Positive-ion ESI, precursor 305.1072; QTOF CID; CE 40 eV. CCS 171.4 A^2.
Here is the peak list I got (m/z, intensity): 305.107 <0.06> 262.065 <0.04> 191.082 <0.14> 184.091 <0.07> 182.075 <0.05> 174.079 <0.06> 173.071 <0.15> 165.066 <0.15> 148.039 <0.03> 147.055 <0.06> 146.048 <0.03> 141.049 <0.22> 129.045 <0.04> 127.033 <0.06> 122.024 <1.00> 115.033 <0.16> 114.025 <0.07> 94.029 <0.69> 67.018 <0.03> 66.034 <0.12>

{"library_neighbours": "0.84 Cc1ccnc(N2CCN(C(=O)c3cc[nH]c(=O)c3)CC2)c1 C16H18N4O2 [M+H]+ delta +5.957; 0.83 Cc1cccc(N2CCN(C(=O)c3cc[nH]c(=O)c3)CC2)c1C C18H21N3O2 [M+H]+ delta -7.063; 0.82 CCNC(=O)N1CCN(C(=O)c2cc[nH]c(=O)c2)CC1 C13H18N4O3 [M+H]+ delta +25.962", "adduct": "[M+H]+", "neutral_mass": "304.0994", "formula": "C14H16N4O2S", "precursor_ion": "C14H17N4O2S+", "fragments": "141.049 C6H9N2S+; 122.024 C6H4NO2+; 94.029 C5H4NO+", "groups": "amide, pyridine, piperazine, thiazole", "smiles": "Cc1csc(N2CCN(C(=O)c3cc[nH]c(=O)c3)CC2)n1"}
